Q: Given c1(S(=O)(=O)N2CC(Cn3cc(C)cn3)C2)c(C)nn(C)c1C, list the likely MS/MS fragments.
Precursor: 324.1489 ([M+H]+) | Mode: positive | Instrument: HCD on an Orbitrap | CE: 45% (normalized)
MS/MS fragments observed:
56.049/13 C3H6N+,
68.049/5 C4H6N+,
95.060/11 C5H7N2+,
111.092/3 C6H11N2+,
121.076/100 C7H9N2+,
122.084/74 C7H10N2+,
123.091/10 C7H11N2+,
125.071/4,
135.092/3 C8H11N2+,
138.102/4 C7H12N3+,
149.107/3,
150.102/5 C8H12N3+,
154.073/3,
173.038/69 C6H9N2O2S+,
214.064/41 C8H12N3O2S+,
324.149/51 C14H22N5O2S+
